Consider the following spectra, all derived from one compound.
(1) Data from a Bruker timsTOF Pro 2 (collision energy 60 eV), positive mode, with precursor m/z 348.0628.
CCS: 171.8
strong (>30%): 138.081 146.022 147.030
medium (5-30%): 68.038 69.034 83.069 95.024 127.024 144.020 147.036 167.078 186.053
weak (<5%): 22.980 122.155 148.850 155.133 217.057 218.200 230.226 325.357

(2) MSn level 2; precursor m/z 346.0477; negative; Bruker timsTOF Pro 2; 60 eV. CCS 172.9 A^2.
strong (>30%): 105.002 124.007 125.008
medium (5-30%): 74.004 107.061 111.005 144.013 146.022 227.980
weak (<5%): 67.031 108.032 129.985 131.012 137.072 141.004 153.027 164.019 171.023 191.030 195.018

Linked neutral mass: 347.0555 from 348.0628 as [M+H]+; 347.0550 from 346.0477 as [M-H]-
{"formula": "C13H12F3N3O3S", "fragments": "from the [M-H]- precursor, 146.022 C6H3F3N-; 131.012 C6H2F3-; 111.005 C6HF2-; 107.061 C6H7N2-; 74.004 C5N-", "smiles": "O=S(=O)(Nc1ccc(F)c(F)c1F)c1cnn(C2CCOC2)c1"}
